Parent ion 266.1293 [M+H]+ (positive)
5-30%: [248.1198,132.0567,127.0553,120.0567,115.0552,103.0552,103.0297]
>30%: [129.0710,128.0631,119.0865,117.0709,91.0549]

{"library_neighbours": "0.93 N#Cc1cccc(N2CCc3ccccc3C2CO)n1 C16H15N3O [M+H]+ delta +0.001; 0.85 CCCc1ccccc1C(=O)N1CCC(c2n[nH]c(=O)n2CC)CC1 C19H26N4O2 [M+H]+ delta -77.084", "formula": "C16H15N3O", "diagnostic_ions": "91.0549 = benzyl/tropylium", "groups": "alcohol; nitrile; benzene ring; pyridine", "smiles": "N#Cc1ccc(N2CCc3ccccc3C2CO)nc1", "name": "6-[1-(hydroxymethyl)-1,2,3,4-tetrahydroisoquinolin-2-yl]pyridine-3-carbonitrile", "instrument": "Bruker timsTOF Pro 2", "collision_energy": "40 eV", "ccs": "162.9"}
